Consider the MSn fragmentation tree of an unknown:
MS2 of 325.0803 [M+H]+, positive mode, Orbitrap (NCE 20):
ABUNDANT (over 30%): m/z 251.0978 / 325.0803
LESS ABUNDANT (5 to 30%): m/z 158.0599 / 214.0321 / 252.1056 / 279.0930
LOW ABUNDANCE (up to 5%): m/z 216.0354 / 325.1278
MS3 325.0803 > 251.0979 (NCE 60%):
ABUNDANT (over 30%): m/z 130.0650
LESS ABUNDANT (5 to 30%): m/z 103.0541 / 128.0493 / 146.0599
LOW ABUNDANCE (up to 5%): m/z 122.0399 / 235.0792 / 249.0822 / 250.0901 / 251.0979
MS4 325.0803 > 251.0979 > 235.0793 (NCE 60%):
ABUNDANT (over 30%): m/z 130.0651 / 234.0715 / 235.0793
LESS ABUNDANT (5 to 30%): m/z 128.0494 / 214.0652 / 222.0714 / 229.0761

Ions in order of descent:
C18H14FN2OS+ -(C2H2OS)-> C16H12FN2+ -(H2N)-> C16H10FN+
1. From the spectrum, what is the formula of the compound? C18H13FN2OS
2. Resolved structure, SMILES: O=C1CSC(c2ccc3ccccc3n2)N1c1ccc(F)cc1
